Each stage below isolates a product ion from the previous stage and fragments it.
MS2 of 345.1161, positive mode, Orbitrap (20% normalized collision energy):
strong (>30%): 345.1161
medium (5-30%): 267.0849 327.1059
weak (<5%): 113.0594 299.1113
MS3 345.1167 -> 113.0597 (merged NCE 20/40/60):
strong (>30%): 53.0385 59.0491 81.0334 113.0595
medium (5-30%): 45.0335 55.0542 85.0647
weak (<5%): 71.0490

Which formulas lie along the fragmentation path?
C14H16F3N4O3+ -(C8H7F3N4O)-> C6H9O2+
Which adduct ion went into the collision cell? [M+H]+
Predicted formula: C14H15F3N4O3
Can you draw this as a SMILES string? COCC1(C(=O)O)CCN(c2nccn3nc(C(F)(F)F)cc23)C1
